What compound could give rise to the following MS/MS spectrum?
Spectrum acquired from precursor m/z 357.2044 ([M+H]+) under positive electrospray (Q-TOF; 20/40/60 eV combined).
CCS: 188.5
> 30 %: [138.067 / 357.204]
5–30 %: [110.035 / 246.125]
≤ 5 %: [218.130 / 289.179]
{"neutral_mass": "356.1961", "formula": "C18H24N6O2", "groups": "amide, pyrrolidine", "smiles": "o1c(C2CC2)nnc1C12CCCC1CN(C(=O)c1nn(CC)nc1C)C2"}
